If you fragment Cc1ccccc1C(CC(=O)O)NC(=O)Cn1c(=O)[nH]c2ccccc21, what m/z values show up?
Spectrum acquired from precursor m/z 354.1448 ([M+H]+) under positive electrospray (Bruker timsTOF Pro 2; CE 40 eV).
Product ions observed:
mass=77.0385;height=3 <C6H5+>
mass=91.0540;height=5 <C7H7+>
mass=93.0699;height=26 <C7H9+>
mass=117.0693;height=5 <C9H9+>
mass=119.0606;height=10 <C7H7N2+>
mass=120.0810;height=17 <C8H10N+>
mass=121.0650;height=59 <C8H9O+>
mass=145.0651;height=12 <C10H9O+>
mass=147.0556;height=100 <C8H7N2O+>
mass=175.0513;height=6 <C9H7N2O2+>
CCS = 185.3
